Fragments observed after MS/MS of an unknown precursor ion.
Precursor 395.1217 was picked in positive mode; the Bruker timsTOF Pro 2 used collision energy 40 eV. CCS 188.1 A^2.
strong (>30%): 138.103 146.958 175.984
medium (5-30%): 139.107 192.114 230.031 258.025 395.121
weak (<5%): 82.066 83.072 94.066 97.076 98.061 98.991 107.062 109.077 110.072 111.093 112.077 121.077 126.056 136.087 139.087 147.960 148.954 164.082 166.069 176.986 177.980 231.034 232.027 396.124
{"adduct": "[M+H]+", "neutral_mass": "394.1133", "precursor_ion": "C17H23N4O3S2+", "fragments": "175.984 C5H6NO2S2+, 146.958 C4H3O2S2+, 138.103 C7H12N3+", "formula": "C17H22N4O3S2", "rdbe": "9", "groups": "amide; sulfonamide; piperidine; thiophene; pyrazole", "smiles": "n1(C)nc2c(c1NC(=O)C1CCN(S(=O)(=O)c3cccs3)CC1)CCC2"}
